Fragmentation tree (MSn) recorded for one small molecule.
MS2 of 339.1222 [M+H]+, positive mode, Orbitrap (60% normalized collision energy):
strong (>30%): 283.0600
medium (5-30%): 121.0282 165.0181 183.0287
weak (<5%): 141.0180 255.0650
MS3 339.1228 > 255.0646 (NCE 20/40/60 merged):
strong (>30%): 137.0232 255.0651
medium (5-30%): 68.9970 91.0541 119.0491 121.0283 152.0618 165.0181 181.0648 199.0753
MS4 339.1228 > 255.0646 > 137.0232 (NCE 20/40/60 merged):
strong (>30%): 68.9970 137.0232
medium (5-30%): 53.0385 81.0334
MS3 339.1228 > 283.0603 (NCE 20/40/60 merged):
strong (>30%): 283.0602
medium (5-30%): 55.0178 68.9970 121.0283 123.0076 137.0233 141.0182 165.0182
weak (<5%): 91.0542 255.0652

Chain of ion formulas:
C20H19O5+ -(C5H8O)-> C15H11O4+
C20H19O5+ -(C4H8)-> C16H11O5+
FORMULA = C20H18O5
CLASS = Isoflavonoids
SMILES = CC1(C)CCc2c(cc3occ(-c4ccc(O)cc4)c(=O)c3c2O)O1
NAME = Dihydroalpinumisoflavone
